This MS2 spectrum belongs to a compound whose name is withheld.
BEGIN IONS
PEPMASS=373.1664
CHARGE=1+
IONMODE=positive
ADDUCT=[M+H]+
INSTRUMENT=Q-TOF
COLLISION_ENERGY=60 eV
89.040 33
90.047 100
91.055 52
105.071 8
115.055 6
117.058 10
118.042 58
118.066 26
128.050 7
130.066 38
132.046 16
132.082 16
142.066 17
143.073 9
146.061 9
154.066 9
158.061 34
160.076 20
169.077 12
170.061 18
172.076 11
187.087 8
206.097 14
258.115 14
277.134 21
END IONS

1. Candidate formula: C22H20N4O2
2. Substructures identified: amide; lactam; benzene ring; pyrrolidine; imidazole
3. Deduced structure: O=C(c1ccc(Cn2ccnc2)cc1)N1CCC2(C1)C(=O)Nc1ccccc12
